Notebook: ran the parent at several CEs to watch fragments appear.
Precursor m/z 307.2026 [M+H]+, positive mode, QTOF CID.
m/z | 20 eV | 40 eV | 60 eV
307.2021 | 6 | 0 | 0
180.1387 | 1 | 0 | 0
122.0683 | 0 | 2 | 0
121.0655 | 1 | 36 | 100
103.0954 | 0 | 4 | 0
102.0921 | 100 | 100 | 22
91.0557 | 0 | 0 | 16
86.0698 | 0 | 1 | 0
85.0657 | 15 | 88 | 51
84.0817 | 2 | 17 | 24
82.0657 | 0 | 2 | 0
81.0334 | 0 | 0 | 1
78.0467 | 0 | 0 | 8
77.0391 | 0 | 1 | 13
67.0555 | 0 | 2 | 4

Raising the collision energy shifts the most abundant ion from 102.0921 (C5H12NO+) to 121.0655 (C8H9O+).
- Assign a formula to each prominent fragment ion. 121.0655 C8H9O+, 102.0921 C5H12NO+, 91.0557 C7H7+, 85.0657 C5H9O+, 84.0817 C5H10N+, 77.0391 C6H5+
- Molecular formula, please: C17H26N2O3
- Structure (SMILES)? COc1ccc(CCC(C)NC(=O)NCC2CCCO2)cc1
